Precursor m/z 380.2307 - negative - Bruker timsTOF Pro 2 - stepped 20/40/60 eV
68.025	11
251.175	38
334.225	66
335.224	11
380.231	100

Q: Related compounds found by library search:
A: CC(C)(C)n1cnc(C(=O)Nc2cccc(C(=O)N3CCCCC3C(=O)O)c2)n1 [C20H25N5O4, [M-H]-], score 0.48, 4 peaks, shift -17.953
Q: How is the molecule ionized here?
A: [M+HCOO]-
Q: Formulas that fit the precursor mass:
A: C17H29N5O2 (+1.1 ppm), C14H30FN5O3 (-2.3 ppm), C17H34FNO2S (+9.2 ppm), C12H27F2N9 (-9.7 ppm); 11 CHNOPSFCl formulas within 10 ppm
Q: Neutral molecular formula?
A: C17H29N5O2
Q: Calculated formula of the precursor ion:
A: C18H30N5O4-
Q: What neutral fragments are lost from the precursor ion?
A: CH2O2 (formic acid from the adduct) to 334.225
Q: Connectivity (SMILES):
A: O=C(CCN1CCC(O)(Cn2ccnn2)C1)NCC1CCCCC1
